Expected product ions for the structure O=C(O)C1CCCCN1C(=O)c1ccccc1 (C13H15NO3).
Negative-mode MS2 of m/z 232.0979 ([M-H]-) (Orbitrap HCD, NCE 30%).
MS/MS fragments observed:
110.0607:63[C6H8NO-] 158.0970:11[C11H12N-] 184.0763:14[C12H10NO-] 186.0920:100[C12H12NO-] 188.1076:33[C12H14NO-] 232.0974:33[C13H14NO3-]
